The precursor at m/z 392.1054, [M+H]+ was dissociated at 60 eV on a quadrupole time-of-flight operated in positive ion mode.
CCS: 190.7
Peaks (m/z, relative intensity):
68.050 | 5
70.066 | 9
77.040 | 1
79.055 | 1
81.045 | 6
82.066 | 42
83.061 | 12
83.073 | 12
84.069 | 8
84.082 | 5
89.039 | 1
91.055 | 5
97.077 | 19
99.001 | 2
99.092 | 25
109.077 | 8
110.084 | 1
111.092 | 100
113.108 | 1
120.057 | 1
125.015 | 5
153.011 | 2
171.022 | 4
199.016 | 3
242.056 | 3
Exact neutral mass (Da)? 391.0969. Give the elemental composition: C15H22ClN3O5S. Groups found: carboxylic acid, tertiary amine, sulfonamide, benzene ring, piperazine, aryl chloride. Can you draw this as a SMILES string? CN(C)S(=O)(=O)N1CCN(CCOc2ccc(C(=O)O)cc2Cl)CC1.
